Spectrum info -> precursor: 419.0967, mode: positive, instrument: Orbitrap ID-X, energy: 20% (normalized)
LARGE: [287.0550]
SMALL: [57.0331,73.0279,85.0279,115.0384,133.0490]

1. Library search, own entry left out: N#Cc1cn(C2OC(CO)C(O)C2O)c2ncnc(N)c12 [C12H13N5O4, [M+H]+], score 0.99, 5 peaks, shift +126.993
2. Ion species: [M+H]+
3. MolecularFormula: C20H18O10
4. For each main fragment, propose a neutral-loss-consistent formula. 287.0550 C15H11O6+, 133.0490 C5H9O4+
5. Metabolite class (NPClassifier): Shikimates and Phenylpropanoids; Flavonoids; Flavonols
6. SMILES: c1cc(-c2oc3cc(O)cc(O)c3c(=O)c2OC2OC(CO)C(O)C2O)ccc1O
7. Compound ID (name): Juglanin
8. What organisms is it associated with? Rosa gallica, Polygonum aviculare, Phlebodium decumanum and 24 more
